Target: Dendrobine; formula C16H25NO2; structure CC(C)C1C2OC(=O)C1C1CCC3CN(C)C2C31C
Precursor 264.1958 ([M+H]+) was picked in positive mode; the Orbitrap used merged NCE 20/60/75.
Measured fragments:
high (30-100%):
264.1958 [C16H26NO2+]
mid (5-30%):
44.0492 [C2H6N+]
low (0-5%):
70.0647 [C4H8N+],105.0694 [C8H9+],218.1902 [C15H24N+]
